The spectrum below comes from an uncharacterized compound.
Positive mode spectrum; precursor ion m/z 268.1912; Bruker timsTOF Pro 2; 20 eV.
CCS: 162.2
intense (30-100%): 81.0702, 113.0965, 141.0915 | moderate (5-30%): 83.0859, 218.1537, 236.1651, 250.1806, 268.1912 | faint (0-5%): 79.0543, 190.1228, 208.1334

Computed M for [M+H]+: 268.1912 - 1.0073 = 267.1839
How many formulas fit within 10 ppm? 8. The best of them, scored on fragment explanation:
C8H25N7OS -0.8 ppm, 79%
C15H25NO3 +1.8 ppm, 95%
C9H26N5O2P +5.7 ppm, 34%
C8H22FN7O2 +7.6 ppm, 30%
The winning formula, C15H25NO3, shows a +1.8 ppm deviation and RDBE 4.
Product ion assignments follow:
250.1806 C15H24NO2+, loss of water (H2O)
236.1651 C14H22NO2+, loss of methanol (CH4O)
141.0915 C8H13O2+, loss of C7H13NO
113.0965 C7H13O+, loss of C8H13NO2
81.0702 C6H9+, loss of C9H17NO3
Structural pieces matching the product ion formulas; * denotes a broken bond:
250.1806 *C1(C2CC2)CCN(C(=O)C2(CCOC)CCC2)C1
236.1651 *CCC1(C(=O)N2CCC(O)(C3CC3)C2)CCC1
141.0915 *C(=O)C1(CCOC)CCC1
113.0965 *C1(CCOC)CCC1
Hence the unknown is C1(CCOC)(C(=O)N2CCC(O)(C3CC3)C2)CCC1, corresponding to C15H25NO3.
Note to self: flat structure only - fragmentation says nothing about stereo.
